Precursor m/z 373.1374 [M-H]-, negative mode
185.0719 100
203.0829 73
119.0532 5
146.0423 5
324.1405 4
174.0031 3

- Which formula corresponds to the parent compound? C20H20F2N2O3
- Looking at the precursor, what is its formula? C20H19F2N2O3-
- Exercise: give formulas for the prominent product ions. 203.0829 C11H11N2O2-; 185.0719 C11H9N2O-
- What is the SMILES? CC(NC(=O)c1ccccc1N1CCCC1=O)c1ccccc1OC(F)F
- Instrument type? Bruker timsTOF Pro 2
- Which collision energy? 40 eV
- Collision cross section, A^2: 182.4
